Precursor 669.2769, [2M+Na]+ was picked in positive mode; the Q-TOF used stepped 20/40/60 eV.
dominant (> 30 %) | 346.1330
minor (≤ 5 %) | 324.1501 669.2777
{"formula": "C19H18FN3O"}
